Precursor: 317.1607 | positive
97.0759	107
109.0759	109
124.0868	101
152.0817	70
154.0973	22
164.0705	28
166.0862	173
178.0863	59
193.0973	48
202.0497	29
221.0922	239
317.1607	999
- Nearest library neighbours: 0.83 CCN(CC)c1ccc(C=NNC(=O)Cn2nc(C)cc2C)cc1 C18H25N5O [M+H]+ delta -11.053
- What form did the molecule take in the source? [M+H]+
- Formula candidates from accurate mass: C16H20N4O3 (-0.4 ppm), C10H21N8O2P (+2.9 ppm), C9H17FN10O2 (+4.5 ppm); 19 CHNOPSFCl formulas within 5 ppm
- Which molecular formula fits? C16H20N4O3
- Which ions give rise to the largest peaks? 221.0922 C11H13N2O3+; 166.0862 C9H12NO2+; 124.0868 C6H10N3+; 109.0759 C6H9N2+; 97.0759 C5H9N2+
- Predicted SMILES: COc1ccc(C=NNC(=O)Cn2nc(C)cc2C)c(OC)c1
- What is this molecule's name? N'-(2,4-dimethoxybenzylidene)-2-(3,5-dimethyl-1H-pyrazol-1-yl)acetohydrazide
- Instrument: Orbitrap ID-X
- Collision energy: NCE 20%
